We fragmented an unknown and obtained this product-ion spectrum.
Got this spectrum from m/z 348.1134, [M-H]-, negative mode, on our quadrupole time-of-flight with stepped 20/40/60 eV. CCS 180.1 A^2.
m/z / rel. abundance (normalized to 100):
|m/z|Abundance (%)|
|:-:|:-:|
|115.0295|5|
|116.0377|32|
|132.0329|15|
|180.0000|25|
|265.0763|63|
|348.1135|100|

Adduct [M-H]- -> M = 348.1134 + 1.0073 = 349.1207 Da
Candidate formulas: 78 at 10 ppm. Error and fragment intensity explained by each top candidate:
C15H19N5O3S -0.5 ppm, 100%
C15H16F5N3O -1.9 ppm, 100%
C12H17F2N5O5 +2.6 ppm, 100%
C17H20ClN3O3 +3.9 ppm, 100%
Fragment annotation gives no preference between C15H19N5O3S and C15H16F5N3O; C15H19N5O3S is the formula (-0.5 ppm, RDBE 9).
Candidate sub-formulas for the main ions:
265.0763 C11H13N4O2S-, loss of C4H5NO
116.0377 C7H4N2-, loss of C8H14N3O3S
115.0295 C7H3N2-, loss of C8H15N3O3S
Interpreted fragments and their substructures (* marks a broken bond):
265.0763 *N1CCN(S(=O)(=O)c2c[nH]c3ncccc23)CC1
116.0377 *c1c[nH]c2ncccc12
115.0295 *c1c[nH]c2ncccc12
With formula C15H19N5O3S, the structure that explains the spectrum is c1(S(=O)(=O)N2CCN(C(=O)NC3CC3)CC2)c[nH]c2ncccc12.
